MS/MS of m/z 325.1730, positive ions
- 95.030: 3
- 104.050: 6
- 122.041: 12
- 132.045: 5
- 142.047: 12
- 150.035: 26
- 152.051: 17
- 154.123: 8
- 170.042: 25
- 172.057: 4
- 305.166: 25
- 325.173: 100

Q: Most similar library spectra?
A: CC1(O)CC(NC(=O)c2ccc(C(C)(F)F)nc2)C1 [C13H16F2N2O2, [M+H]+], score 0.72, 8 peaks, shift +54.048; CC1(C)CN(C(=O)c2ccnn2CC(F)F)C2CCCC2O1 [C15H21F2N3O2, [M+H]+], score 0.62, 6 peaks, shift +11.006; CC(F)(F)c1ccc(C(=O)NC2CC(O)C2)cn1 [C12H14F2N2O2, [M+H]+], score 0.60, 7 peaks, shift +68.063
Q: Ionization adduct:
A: [M+H]+
Q: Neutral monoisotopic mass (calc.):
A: 324.1649
Q: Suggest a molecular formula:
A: C17H22F2N2O2
Q: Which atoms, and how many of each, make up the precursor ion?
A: C17H23F2N2O2+
Q: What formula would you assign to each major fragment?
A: 305.166 C17H22FN2O2+; 170.042 C8H6F2NO+; 152.051 C8H7FNO+; 150.035 C8H5FNO+; 122.041 C7H5FN+
Q: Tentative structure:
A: CC(F)(F)c1ccc(C(=O)N2CCCC3(CCOCC3)C2)cn1
Q: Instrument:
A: Bruker timsTOF Pro 2
Q: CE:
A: stepped 20/40/60 eV
Q: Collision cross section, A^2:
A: 178.2
